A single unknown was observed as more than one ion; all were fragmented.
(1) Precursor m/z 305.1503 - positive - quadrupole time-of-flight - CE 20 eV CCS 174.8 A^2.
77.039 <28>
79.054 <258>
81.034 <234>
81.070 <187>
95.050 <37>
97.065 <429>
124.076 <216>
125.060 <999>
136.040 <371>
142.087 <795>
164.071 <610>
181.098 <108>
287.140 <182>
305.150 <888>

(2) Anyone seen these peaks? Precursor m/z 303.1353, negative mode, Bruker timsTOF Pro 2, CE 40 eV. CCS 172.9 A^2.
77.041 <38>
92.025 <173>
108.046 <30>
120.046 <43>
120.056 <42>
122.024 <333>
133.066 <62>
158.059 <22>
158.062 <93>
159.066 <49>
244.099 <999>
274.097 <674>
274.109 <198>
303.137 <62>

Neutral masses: 304.1430 from 305.1503 as [M+H]+, 304.1426 from 303.1353 as [M-H]-.
Question: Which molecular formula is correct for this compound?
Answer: C16H20N2O4
Question: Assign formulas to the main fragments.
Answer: from the [M-H]- precursor, 274.109 C15H16NO4-; 274.097 C14H14N2O4-; 244.099 C14H14NO3-; 122.024 C6H4NO2-; 92.025 C6H4O-
Question: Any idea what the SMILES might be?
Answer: CCC(NC(=O)C1CC2CCC1O2)c1cccc([N+](=O)[O-])c1
